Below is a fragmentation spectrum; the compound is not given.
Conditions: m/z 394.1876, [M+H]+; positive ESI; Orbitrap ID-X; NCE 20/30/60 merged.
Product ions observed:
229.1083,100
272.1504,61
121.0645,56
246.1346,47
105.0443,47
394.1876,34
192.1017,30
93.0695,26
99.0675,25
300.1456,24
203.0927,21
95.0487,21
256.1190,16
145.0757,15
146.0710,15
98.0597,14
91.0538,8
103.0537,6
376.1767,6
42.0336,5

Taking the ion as [M+H]+, the neutral mass is 394.1876 - 1.0073 = 393.1803 Da.
Candidates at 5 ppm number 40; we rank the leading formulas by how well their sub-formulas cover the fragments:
C12H25FN9O3P +0.3 ppm, 100%
C21H23N5O3 +0.6 ppm, 100%
C18H24FN5O4 -2.3 ppm, 100%
C19H28N3O4P -3.6 ppm, 100%
C20H28ClN3O3 -4.1 ppm, 100%
Fragment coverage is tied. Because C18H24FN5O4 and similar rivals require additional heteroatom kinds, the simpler C21H23N5O3 is chosen (+0.6 ppm; RDBE 13).
Candidate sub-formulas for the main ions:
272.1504 C14H18N5O+, loss of C7H6O2
246.1346 C12H16N5O+, loss of C9H8O2
229.1083 C12H13N4O+, loss of C9H11NO2
192.1017 C11H14NO2+, loss of C10H10N4O
121.0645 C8H9O+, loss of C13H15N5O2
We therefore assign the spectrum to CC(Oc1ccccc1)C(=O)NCCn1nc(-c2cccnc2)n(C2CC2)c1=O, a compound of formula C21H23N5O3.
Other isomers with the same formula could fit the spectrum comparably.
